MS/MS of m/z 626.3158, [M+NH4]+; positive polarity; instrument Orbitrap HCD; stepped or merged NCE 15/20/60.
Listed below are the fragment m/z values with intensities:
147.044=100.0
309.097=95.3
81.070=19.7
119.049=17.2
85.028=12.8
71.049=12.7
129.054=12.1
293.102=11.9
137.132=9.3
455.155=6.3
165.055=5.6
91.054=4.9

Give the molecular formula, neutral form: C31H44O12. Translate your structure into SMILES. CC(C)=CCCC(C)=CCOC1OC(CO)C(OC(=O)C=Cc2ccc(O)cc2)C(OC2OC(C)C(O)C(O)C2O)C1O. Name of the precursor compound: ligurobustoside C. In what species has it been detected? Ligustrum robustum, Ligustrum pricei.
